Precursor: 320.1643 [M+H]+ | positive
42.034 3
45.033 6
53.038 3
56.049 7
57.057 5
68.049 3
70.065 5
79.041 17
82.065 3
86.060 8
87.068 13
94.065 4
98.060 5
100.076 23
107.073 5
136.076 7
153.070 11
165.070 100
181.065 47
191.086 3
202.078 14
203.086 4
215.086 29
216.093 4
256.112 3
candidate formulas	C11H19F2N7O2 (+0.6 ppm), C21H21NO2 (-0.6 ppm), C12H23FN5O2P (-1.0 ppm), C16H24F3NS (-3.5 ppm); 16 CHNOPSFCl formulas within 5 ppm
formula	C21H21NO2
fragments	215.086 C17H11+, 181.065 C13H9O+, 165.070 C13H9+, 100.076 C5H10NO+, 79.041 C5H5N+
smiles	OC1(CC#CCN2CCOCC2)c2ccccc2-c2ccccc21
instrument	Orbitrap ID-X
collision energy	NCE 60%
